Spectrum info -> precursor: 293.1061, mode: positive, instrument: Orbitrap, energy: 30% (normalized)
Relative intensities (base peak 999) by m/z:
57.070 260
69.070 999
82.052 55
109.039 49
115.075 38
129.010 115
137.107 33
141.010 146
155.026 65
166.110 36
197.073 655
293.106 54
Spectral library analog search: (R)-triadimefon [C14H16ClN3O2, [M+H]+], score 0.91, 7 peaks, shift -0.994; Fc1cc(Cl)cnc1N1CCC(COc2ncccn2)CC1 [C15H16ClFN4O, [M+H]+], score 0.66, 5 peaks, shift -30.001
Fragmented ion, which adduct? [M+H]+
Mass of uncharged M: 292.0979
Elemental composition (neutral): C15H17ClN2O2
Parent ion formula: C15H18ClN2O2+
State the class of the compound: Benzenoids / Phenol ethers
Please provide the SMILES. CC(C)(C)C(=O)C(Oc1ccc(Cl)cc1)n1ccnc1
What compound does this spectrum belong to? Climbazole
